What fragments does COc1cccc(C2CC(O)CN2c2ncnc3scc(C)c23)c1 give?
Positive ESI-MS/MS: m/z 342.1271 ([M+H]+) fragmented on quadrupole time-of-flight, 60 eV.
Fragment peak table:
above 30% of base peak:
150.0249 [C7H6N2S+]	149.0172 [C7H5N2S+]	136.0219	191.0279 [C9H7N2OS+]	179.0514	144.0574
5-30%:
116.0622 [C9H8+]	115.0546 [C9H7+]	166.0437 [C7H8N3S+]	178.0437 [C8H8N3S+]	127.0547 [C10H7+]	163.0329 [C8H7N2S+]	128.0620 [C10H8+]	202.0439 [C10H8N3S+]	208.0541 [C9H10N3OS+]	122.0065	152.0393	181.0434
below 5%:
138.0250	124.0217
Collision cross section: 180.0
